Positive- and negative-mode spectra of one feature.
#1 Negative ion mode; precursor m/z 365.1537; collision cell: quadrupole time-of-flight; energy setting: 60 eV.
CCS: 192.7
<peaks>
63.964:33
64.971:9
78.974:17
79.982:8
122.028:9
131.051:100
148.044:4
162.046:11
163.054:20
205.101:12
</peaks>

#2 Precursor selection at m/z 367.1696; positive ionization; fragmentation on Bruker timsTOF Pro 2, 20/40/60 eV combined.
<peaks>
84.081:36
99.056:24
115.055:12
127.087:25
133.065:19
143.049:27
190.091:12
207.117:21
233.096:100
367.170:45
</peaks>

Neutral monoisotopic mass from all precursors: 366.1610 from 365.1537 as [M-H]-; 366.1623 from 367.1696 as [M+H]+.
Anyone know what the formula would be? C18H26N2O4S. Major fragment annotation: from the [M-H]- precursor, 205.101 C8H17N2O2S-; 163.054 C5H11N2O2S-; 131.051 C9H7O-; 78.974 HNO2S-; 63.964 O2S-. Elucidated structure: CCCS(=O)(=O)NC1CCN(C(=O)C2(O)Cc3ccccc3C2)CC1.
